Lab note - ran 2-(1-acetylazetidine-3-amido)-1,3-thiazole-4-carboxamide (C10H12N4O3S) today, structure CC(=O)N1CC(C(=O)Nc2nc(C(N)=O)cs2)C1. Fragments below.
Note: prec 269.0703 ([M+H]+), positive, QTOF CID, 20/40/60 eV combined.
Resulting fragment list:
strong (>30%): 138.997 210.034
medium (5-30%): 83.991 84.045 126.056 126.997 144.023 156.024
weak (<5%): 113.018 181.007 252.045 269.071
CCS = 152.2
